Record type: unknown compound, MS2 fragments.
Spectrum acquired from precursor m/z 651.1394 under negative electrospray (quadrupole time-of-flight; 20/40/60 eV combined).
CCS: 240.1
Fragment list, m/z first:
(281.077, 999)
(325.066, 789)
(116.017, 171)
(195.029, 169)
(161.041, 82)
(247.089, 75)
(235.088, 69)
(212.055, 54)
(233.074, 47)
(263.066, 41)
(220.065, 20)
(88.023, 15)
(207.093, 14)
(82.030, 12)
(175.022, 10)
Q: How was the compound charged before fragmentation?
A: [2M-H]-
Q: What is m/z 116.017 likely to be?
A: C4H6NOS-
Q: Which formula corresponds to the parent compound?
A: C14H15FN2O4S
Q: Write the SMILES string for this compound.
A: OC(=O)C(C)(NC(=O)CN1CSCC1=O)c1ccc(F)cc1
